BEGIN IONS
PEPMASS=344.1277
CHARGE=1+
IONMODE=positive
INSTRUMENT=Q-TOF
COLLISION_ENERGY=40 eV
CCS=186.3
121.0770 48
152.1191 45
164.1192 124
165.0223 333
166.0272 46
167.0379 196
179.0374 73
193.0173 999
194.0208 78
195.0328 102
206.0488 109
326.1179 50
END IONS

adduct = [M+H]+
precursor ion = C17H19ClN5O+
formula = C17H18ClN5O
smiles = C1CN(Cc2cc(=O)n3cc(Cl)ccc3n2)CCC1c1cn[nH]c1
